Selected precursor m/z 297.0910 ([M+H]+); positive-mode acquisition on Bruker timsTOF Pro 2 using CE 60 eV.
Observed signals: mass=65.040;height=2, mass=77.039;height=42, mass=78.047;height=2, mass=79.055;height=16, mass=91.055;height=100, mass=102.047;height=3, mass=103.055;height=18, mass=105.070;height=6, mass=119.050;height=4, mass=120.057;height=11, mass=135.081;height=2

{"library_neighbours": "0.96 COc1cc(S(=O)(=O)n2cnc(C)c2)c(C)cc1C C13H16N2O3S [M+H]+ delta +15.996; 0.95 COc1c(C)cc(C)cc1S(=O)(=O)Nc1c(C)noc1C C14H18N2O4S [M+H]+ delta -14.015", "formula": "C13H16N2O4S", "diagnostic_ions": "77.039 = phenyl", "smiles": "COc1c(C)cc(C)cc1S(=O)(=O)Nc1cnoc1C"}
